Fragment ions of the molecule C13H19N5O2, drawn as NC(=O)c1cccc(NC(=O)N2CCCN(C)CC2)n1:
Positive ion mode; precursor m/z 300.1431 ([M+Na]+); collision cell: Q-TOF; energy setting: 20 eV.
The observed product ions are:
186.028 (100%)(C7H5N3NaO2+) 137.107 (7%) 259.121 (6%)(C13H15N4O2+) 300.141 (5%) 187.027 (4%) 137.104 (3%) 149.080 (3%) 98.061 (3%)(C5H8NO+) 120.081 (3%) 129.102 (3%)(C6H13N2O+) 102.093 (2%)
